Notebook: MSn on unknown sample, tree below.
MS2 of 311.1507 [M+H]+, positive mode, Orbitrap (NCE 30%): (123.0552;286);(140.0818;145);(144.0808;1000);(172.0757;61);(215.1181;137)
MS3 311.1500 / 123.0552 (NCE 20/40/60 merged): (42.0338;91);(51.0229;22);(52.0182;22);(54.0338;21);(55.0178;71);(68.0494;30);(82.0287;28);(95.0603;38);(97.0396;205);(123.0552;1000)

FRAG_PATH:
C17H19N4O2+, minus C11H12N2O gives C6H7N2O+
{"formula": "C17H18N4O2", "smiles": "n1(C)cc(CC(=O)NCCn2ncccc2=O)c2ccccc21"}
